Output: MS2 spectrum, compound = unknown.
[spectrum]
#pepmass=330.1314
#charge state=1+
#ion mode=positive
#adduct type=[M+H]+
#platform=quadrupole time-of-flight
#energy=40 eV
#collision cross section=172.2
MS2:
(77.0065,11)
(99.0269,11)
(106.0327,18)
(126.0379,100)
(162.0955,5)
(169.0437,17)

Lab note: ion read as [M+H]+, so M = 330.1314 - 1.0073 = 329.1241 Da.
49 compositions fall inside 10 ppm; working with C14H23N3O2S2 (+2.9 ppm; RDBE 5).
Product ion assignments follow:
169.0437 C7H9N2OS+, loss of C7H15NOS
162.0955 C7H16NOS+, loss of C7H8N2OS
126.0379 C6H8NS+, loss of C8H16N2O2S
106.0327 C3H8NOS+, loss of C11H16N2OS
99.0269 C5H7S+, loss of C9H17N3O2S
77.0065 C2H5OS+, loss of C12H19N3OS
The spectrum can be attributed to N-[(5-ethyl-1,3-thiazol-2-yl)methyl]-7,7-dimethyl-1-oxo-1lambda4,4-thiazepane-4-carboxamide, C14H23N3O2S2, S1(=O)CCN(C(=O)NCc2ncc(CC)s2)CCC1(C)C.
